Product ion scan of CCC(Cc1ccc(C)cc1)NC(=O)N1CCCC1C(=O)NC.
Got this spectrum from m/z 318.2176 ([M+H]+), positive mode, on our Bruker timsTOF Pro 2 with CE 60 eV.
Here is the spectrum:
68.0506 = 25 [C4H6N+], 70.0661 = 999 [C4H8N+], 77.0395 = 30 [C6H5+], 79.0551 = 25 [C6H7+], 103.0548 = 23 [C8H7+], 105.0704 = 216 [C8H9+], 129.1035 = 60 [C6H13N2O+]
CCS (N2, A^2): 177.7
